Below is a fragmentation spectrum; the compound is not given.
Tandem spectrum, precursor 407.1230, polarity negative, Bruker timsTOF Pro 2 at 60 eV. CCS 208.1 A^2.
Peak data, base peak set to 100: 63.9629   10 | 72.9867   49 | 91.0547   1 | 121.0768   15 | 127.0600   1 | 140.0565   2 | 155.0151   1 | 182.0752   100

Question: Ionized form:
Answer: [M-H]-
Question: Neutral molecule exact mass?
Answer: 408.1290
Question: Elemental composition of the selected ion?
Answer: C18H23N4O3S2-
Question: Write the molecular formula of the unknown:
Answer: C18H24N4O3S2
Question: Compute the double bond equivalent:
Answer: 9
Question: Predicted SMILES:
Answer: O=C(NCCS(=O)(=O)Cc1ccccc1)Nc1nnc(C2CCCCC2)s1
